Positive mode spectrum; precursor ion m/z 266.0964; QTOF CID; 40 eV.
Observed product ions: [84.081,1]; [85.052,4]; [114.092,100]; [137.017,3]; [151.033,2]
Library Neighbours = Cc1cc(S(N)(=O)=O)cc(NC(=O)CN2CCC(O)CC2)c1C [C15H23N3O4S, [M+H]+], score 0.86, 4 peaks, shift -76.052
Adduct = [M+H]+
Candidate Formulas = C12H15N3O2S (+2.4 ppm), C9H14ClF2N5 (-5.5 ppm), C13H16NO3P (+8.8 ppm), C6H15ClF3N5O (-9.8 ppm); 23 CHNOPSFCl formulas within 10 ppm
Formula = C12H15N3O2S
Smiles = N#Cc1ccsc1NC(=O)CN1CCOCC1C
